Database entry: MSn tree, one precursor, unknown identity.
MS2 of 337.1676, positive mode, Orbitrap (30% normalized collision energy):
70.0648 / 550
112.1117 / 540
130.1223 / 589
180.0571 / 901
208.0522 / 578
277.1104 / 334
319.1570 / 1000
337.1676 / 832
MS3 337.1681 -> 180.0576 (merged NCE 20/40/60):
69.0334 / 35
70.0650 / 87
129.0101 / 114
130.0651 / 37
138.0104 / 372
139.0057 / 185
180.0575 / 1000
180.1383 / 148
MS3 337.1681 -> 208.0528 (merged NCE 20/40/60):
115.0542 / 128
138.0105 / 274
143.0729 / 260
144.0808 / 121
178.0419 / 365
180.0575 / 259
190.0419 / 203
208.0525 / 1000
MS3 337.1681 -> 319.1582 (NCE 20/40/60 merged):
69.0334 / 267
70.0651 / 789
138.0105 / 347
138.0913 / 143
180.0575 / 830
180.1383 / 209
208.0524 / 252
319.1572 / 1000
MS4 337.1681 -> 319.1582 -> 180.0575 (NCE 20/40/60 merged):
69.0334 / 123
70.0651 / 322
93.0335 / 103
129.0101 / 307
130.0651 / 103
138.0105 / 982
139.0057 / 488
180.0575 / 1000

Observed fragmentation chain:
C18H26ClN2O2+ -(C8H15NO2)-> C10H11ClN+
C18H26ClN2O2+ -(C7H15NO)-> C11H11ClNO+
C18H26ClN2O2+ -(H2O)-> C18H24ClN2O+ -(C8H13NO)-> C10H11ClN+
adduct: [M+H]+
formula: C18H25ClN2O2
smiles: CC(O)CC1CCCN1C(=O)C1CCN(c2ccccc2Cl)C1
name: 1-{1-[1-(2-chlorophenyl)pyrrolidine-3-carbonyl]pyrrolidin-2-yl}propan-2-ol
